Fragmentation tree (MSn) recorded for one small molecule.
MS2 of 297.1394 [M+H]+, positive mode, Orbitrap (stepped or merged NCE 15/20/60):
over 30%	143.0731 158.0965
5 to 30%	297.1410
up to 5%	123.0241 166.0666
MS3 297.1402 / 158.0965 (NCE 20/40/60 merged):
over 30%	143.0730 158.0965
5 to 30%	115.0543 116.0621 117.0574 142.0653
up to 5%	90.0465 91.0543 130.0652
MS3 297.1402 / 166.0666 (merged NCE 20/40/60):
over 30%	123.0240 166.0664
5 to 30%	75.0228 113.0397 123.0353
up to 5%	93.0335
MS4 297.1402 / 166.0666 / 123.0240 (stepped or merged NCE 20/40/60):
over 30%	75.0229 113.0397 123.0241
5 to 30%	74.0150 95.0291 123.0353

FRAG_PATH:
C18H18FN2O+, minus C7H6FNO gives C11H12N+
C18H18FN2O+, minus C9H9N gives C9H9FNO+, minus C2H5N gives C7H4FO+
Question: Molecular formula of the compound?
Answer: C18H17FN2O
Question: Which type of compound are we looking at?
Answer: Indoles and derivatives / Indoles
Question: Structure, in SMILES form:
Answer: Cc1[nH]c2ccccc2c1CCNC(=O)c1ccccc1F
